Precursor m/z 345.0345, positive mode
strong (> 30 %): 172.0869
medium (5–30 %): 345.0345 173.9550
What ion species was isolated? [M+H]+. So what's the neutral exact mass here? 344.0273. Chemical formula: C15H13BrN4O. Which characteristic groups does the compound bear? nitrile; pyridine; pyrrolidine; aryl bromide. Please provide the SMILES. N#Cc1cccc(N2CCC(Oc3ccncc3Br)C2)n1. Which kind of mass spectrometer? Orbitrap ID-X. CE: NCE 15%.
